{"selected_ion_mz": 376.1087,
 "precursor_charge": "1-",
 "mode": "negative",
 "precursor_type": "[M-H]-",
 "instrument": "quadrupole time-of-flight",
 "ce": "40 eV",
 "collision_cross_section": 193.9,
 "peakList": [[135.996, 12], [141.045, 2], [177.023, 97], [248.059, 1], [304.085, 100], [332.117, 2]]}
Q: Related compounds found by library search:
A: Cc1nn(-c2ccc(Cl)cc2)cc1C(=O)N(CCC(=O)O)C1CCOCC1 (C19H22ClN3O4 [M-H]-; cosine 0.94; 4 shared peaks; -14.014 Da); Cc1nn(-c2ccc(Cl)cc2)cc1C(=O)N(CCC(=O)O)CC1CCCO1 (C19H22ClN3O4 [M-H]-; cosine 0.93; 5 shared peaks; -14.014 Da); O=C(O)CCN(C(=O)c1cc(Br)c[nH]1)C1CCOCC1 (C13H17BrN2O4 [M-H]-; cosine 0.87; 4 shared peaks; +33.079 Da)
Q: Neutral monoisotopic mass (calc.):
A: 377.1142
Q: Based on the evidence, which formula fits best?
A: C18H20ClN3O4
Q: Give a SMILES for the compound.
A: O=C(O)CCN(C(=O)c1cc(-c2ccc(Cl)cc2)n[nH]1)C1CCOCC1
Q: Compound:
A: 3-{1-[3-(4-chlorophenyl)-1H-pyrazol-5-yl]-N-(oxan-4-yl)formamido}propanoic acid
